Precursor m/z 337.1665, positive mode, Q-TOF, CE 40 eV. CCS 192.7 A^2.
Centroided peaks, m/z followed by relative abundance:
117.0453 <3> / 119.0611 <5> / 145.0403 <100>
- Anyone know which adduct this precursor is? [M+H]+
- Formula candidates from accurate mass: C19H20N4O2 (+1.8 ppm), C16H26F2O3S (+6.4 ppm), C10H23F3N4O5 (-8.4 ppm); 44 CHNOPSFCl formulas within 10 ppm
- Give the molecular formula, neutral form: C19H20N4O2
- Which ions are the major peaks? 145.0403 C8H5N2O+; 119.0611 C7H7N2+; 117.0453 C7H5N2+
- Rings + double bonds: 12
- In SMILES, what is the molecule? CC(C)CC(=O)Nc1ccc(NC(=O)c2cnn3ccccc23)cc1
